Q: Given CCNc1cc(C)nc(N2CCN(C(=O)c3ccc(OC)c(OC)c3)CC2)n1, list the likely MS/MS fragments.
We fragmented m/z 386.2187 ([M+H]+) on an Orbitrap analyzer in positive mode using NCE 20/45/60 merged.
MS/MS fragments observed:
77.0382[2]
79.0538[5]
94.0409[3]
109.0643[3]
122.0359[4]
137.0594[7]
155.0699[7]
165.0545[100]
195.0653[3]
386.2186[72]
